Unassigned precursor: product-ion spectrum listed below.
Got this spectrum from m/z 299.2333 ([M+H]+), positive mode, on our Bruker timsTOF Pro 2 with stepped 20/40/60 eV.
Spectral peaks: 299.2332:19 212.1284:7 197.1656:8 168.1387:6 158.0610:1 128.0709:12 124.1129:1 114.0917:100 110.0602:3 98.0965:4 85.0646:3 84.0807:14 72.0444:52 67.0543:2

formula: C16H30N2O3
name: N-ethyl-4-(oxan-4-yloxy)-N-(propan-2-yl)piperidine-1-carboxamide
smiles: CCN(C(=O)N1CCC(OC2CCOCC2)CC1)C(C)C
